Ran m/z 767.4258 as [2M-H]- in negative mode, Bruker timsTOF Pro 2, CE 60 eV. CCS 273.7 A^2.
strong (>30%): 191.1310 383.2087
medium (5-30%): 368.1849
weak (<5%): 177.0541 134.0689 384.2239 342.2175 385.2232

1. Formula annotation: C21H28N4O3
2. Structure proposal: COc1ccc(OC)c(CCC(=O)N2CCC(c3n[nH]c(C4CC4)n3)CC2)c1
